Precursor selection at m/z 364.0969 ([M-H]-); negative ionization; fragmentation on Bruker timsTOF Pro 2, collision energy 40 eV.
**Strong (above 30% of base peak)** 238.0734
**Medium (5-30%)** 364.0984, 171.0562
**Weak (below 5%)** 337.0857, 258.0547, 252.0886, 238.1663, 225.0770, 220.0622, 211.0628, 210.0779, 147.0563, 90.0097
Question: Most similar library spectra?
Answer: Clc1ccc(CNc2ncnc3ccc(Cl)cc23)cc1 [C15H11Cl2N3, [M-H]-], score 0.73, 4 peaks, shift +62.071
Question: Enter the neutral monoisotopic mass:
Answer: 365.1043
Question: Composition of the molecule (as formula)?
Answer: C19H16ClN5O
Question: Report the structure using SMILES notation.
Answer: c1(CO)cccc(Nc2ncnc3c2cnn3Cc2cccc(Cl)c2)c1
